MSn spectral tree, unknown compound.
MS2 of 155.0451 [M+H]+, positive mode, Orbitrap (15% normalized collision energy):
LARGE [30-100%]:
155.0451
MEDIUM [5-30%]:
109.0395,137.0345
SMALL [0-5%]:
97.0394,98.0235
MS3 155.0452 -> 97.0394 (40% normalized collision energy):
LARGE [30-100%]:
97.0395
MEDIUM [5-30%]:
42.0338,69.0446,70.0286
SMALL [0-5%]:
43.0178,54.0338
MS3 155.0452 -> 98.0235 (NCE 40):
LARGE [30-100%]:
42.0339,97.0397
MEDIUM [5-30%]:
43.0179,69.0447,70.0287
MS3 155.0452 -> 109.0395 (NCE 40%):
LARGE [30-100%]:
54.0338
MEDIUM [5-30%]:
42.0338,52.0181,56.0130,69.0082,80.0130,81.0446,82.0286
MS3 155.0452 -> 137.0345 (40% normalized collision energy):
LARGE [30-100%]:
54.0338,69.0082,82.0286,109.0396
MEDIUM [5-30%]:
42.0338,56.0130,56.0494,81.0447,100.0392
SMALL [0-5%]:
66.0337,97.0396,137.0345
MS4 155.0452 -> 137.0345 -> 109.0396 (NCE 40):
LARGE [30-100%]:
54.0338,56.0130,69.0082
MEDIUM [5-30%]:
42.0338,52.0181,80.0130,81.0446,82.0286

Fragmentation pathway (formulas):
C6H7N2O3+ -(C2H2O2)-> C4H5N2O+
C6H7N2O3+ -(C2H3NO)-> C4H4NO2+
C6H7N2O3+ -(CH2O2)-> C5H5N2O+
C6H7N2O3+ -(H2O)-> C6H5N2O2+ -(CO)-> C5H5N2O+
Q: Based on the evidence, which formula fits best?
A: C6H6N2O3
Q: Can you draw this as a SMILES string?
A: c1cnc(=O)n(CC(=O)O)c1
